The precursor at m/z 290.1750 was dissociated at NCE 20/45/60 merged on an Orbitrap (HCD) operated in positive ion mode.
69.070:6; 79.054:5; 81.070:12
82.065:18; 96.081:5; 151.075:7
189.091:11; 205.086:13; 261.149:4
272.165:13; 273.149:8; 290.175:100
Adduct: [M+H]+
Candidate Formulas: C17H23NO3 (-0.2 ppm), C7H21F2N7O3 (+1.1 ppm), C10H23N7OS (-2.6 ppm), C14H24FNO4 (-4.2 ppm), C12H23F4NO2 (+4.3 ppm); 8 CHNOPSFCl formulas within 5 ppm
Formula: C17H23NO3
Neutral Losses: H2O (water) to 272.165
Groups: ketone; methoxy; secondary amine; benzene ring; piperidine
Smiles: COc1cc2c(cc1OC)C(=O)C(CC1CCNCC1)C2
